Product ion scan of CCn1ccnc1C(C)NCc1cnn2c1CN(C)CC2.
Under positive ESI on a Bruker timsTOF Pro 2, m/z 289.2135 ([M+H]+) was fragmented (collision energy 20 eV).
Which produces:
faint: 152.119 / 289.214
moderate: 107.061 / 123.092
intense: 150.103
Ion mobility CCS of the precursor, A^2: 162.2
